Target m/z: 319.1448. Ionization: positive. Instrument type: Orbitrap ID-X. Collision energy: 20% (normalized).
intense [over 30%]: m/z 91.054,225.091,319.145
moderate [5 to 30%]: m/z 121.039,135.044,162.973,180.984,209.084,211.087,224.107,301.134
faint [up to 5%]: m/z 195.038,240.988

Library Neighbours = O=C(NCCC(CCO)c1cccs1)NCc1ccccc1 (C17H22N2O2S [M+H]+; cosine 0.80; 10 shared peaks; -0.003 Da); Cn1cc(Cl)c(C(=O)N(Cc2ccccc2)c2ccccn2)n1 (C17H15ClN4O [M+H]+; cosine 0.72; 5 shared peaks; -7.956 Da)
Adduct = [M+H]+
Formula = C20H18N2O2
Smiles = COc1cccc(C(=O)N(Cc2ccccc2)c2ccccn2)c1
